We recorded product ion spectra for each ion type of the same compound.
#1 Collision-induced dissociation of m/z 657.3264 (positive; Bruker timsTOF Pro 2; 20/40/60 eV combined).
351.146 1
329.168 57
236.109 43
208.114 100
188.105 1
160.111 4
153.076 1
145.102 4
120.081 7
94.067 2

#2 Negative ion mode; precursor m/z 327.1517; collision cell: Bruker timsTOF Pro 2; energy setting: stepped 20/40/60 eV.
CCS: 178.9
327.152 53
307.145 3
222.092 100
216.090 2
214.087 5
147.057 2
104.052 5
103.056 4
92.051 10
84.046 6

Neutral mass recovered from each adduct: 328.1596 from 657.3264 as [2M+H]+; 328.1590 from 327.1517 as [M-H]-.
- What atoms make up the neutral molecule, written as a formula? C19H21FN2O2
- Fragment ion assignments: from the [M-H]- precursor, 222.092 C15H12NO-; 214.087 C13H12NO2-; 104.052 C4H7FNO-; 92.051 C6H6N-; 84.046 C4H6NO-
- In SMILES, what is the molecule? CC(C)(F)C(=O)NC(Cc1ccccc1)C(=O)Nc1ccccc1
